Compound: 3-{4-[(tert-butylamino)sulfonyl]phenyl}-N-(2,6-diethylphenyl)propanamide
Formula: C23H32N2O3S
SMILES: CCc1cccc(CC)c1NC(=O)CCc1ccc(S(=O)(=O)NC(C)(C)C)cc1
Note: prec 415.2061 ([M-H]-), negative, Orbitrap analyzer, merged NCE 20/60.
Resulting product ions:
mass/charge Relative
=======================
63.962      0.14
120.012     0.07
135.035     0.06
136.043     0.27
148.112     0.35
154.008     0.03
158.097     0.02
167.016     0.04
168.024     0.03
176.144     0.05
182.027     0.03
194.003     0.03
212.074     0.05
238.090     0.07
266.084     0.06
415.206     1.00
